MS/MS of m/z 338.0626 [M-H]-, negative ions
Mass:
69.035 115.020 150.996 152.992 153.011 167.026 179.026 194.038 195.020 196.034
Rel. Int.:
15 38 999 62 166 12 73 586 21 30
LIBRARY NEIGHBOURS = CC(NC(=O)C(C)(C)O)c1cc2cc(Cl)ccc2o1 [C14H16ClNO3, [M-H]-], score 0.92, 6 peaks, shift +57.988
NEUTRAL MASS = 339.0696
FORMULA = C16H18ClNO3S
SMILES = CC(NC(=O)C1(O)CCSCC1)c1cc2cc(Cl)ccc2o1
INSTRUMENT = Bruker timsTOF Pro 2
COLLISION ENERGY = 40 eV
CCS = 182.8
